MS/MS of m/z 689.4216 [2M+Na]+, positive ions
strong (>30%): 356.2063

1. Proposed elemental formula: C17H27N5O2
2. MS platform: Bruker timsTOF Pro 2
3. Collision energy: 40 eV
4. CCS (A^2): 269.4
